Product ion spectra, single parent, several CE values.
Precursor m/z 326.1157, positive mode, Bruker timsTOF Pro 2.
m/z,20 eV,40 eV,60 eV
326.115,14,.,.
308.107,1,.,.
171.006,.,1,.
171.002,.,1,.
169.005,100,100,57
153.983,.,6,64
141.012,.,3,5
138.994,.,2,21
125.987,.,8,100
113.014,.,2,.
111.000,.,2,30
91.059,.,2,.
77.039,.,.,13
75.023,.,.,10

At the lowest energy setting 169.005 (C8H6ClO2+) is the base peak; at the highest, 125.987 (C6H3ClO+) is.
1. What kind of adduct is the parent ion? [M+H]+
2. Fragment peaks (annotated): 169.005 C8H6ClO2+, 153.983 C7H3ClO2+, 138.994 C7H4ClO+, 125.987 C6H3ClO+, 111.000 C6H4Cl+, 77.039 C6H5+, 75.023 C6H3+
3. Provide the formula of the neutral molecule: C16H20ClNO4
4. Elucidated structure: COc1cccc(Cl)c1C(=O)NC1CC(O)C12CCOCC2
